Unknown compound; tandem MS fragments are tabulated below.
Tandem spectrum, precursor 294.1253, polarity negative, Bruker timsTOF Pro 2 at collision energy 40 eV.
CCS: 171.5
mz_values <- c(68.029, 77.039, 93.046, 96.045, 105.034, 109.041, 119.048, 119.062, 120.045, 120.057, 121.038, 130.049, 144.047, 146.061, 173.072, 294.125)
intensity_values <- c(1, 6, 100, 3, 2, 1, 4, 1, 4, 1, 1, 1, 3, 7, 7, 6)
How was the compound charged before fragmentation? [M-H]-
Which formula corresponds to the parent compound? C17H17N3O2
What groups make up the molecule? amide; benzene ring; pyridine; pyrrolidine
Tentative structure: O=C(Nc1ccncc1)C1CCCN1C(=O)c1ccccc1
